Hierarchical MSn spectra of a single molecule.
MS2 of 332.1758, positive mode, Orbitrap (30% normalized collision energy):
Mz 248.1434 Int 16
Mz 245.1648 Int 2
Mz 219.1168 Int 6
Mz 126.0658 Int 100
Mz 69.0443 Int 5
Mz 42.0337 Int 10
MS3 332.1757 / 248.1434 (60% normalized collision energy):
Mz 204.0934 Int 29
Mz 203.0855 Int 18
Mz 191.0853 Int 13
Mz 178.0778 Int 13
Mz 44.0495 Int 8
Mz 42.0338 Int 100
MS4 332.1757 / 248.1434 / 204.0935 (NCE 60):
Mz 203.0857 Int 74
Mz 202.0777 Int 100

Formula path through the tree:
C21H22N3O+, minus C3H4N2O gives C18H18N+, minus C2H6N gives C16H12+
adduct: [M+H-H2O]+
formula: C21H23N3O2
smiles: Cc1noc(CN2CCC(O)(c3ccc(-c4ccccc4)cc3)CC2)n1
